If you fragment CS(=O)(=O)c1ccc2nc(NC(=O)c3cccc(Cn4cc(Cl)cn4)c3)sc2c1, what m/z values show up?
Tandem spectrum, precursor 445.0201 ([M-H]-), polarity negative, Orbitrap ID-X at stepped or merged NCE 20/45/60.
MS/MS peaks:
strong (>30%): 57.9749 366.0325 445.0180
medium (5-30%): 136.9929 148.0088 162.9958 178.9906 225.9859 259.0374 273.0473 369.0194 398.0220
